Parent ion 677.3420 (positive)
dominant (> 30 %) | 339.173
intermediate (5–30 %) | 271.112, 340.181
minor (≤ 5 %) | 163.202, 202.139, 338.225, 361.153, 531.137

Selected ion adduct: [2M+H]+. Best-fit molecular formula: C17H26N2O3S. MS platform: Bruker timsTOF Pro 2. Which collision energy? 20 eV. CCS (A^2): 276.4.
